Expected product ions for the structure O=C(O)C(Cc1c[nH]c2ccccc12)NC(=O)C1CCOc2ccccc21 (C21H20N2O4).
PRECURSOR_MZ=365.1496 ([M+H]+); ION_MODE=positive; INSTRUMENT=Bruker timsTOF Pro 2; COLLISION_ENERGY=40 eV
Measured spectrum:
133.0657 | 100 C9H9O+; 105.0706 | 34 C8H9+; 159.0924 | 25 C10H11N2+; 188.0717 | 22 C11H10NO2+; 146.0609 | 18 C9H8NO+; 130.0659 | 12 C9H8N+; 132.0819 | 8 C9H10N+; 170.0608 | 7 C11H8NO+; 144.0816 | 6 C10H10N+; 118.0656 | 3 C8H8N+; 79.0549 | 3 C6H7+; 142.0664 | 3 C10H8N+; 77.0387 | 2 C6H5+
Collision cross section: 179.6
